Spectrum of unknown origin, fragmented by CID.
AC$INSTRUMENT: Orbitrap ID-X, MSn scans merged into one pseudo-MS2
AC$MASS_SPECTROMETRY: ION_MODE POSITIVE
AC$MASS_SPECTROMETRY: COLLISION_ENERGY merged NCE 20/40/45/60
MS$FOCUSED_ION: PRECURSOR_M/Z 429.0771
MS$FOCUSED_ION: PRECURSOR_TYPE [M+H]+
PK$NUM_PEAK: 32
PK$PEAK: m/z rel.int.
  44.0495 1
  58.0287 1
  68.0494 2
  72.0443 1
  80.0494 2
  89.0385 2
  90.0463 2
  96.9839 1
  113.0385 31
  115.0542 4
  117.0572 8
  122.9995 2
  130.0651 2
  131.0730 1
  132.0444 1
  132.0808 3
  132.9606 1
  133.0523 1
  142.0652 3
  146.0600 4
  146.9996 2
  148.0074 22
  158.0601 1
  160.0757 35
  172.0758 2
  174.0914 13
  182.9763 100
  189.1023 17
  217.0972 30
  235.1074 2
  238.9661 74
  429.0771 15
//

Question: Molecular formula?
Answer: C22H18Cl2N2O3
Question: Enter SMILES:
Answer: C1C2CC(CN1C(=O)c1ccc(-c3c(Cl)cccc3Cl)o1)c1cccc(=O)n1C2
